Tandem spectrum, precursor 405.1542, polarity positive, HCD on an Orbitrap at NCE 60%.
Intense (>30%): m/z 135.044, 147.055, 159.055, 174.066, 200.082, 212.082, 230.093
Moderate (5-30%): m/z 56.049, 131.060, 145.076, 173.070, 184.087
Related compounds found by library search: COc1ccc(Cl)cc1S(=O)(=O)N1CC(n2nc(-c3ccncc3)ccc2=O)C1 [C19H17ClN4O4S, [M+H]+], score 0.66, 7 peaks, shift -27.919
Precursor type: [M+H]+
Formula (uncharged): C22H20N4O4
If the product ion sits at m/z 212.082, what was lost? C10H11NO3
Translate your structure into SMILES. O=C(CC1COc2ccccc2O1)N1CC(n2nc(-c3ccncc3)ccc2=O)C1
